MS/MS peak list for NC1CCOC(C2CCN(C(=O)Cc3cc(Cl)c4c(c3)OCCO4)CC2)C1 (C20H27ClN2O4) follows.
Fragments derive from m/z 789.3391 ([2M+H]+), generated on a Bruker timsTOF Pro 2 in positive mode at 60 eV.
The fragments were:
picco 74.061: 3 | picco 96.080: 2 | picco 168.139: 28 | picco 183.021: 5 | picco 185.165: 25 | picco 324.100: 38 | picco 348.137: 8 | picco 378.147: 35 | picco 395.174: 100
